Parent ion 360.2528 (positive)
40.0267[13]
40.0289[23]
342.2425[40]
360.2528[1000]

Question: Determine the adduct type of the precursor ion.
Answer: [M+H]+
Question: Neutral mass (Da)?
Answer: 359.2460
Question: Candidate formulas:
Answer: C20H35F2NS (-0.8 ppm), C22H33NO3 (-1.4 ppm), C15H30FN7O2 (+2.8 ppm), C15H33N7OS (-3.4 ppm), C19H34FNO4 (-4.6 ppm); 9 CHNOPSFCl formulas within 5 ppm
Question: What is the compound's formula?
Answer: C22H33NO3
Question: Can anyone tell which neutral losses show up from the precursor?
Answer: H2O (water) to 342.2425
Question: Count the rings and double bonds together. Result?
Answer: 7
Question: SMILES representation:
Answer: C1C2C(=C)C(O)C13C1CC4C5(C)CCC(O)C4(C1N(CC)C5)C3CC2O
Question: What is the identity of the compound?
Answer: 12-epi-Napelline
Question: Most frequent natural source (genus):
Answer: Aconitum
Question: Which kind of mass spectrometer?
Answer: Orbitrap ID-X
Question: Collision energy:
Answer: NCE 20
